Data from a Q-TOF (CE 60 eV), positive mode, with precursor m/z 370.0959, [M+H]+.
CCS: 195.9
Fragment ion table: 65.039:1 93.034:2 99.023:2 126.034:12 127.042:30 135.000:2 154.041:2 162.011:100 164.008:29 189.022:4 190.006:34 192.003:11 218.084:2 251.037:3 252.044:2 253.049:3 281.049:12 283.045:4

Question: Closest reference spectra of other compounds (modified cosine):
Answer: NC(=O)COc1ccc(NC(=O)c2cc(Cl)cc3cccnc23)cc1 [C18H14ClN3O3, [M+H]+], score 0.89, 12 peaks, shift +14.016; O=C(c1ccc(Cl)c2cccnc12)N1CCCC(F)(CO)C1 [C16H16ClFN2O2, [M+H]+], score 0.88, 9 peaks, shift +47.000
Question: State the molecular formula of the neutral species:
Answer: C19H16ClN3O3
Question: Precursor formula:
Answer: C19H17ClN3O3+
Question: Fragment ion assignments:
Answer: 190.006 C10H5ClNO+; 162.011 C9H5ClN+; 127.042 C9H5N+
Question: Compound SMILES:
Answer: NC(=O)CCOc1ccc(NC(=O)c2cc(Cl)cc3cccnc23)cc1
